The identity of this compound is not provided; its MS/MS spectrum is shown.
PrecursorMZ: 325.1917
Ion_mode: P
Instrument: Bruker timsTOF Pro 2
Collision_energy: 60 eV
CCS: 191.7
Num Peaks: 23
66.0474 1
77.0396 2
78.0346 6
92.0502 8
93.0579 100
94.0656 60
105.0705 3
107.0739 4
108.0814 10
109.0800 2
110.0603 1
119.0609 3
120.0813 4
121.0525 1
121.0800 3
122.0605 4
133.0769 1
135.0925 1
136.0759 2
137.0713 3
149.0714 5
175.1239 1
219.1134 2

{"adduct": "[M+H]+", "formula": "C20H24N2O2", "smiles": "Cc1cccc(CC2(O)CCN(C(=O)c3ccnc(C)c3)CC2)c1"}
